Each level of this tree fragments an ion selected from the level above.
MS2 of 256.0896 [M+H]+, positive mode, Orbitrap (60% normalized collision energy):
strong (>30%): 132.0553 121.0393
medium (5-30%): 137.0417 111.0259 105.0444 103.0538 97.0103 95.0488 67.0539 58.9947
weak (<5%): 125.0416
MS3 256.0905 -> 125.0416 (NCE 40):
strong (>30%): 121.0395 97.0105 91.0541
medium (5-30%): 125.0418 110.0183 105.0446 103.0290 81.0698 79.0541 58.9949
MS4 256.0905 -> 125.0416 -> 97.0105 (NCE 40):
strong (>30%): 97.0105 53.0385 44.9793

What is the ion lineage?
C14H14N3S+ -(C7H5N3)-> C7H9S+ -(C2H4)-> C5H5S+
Formula	C14H13N3S
Smiles	CC1c2ccsc2CCN1c1ccc(C#N)cn1
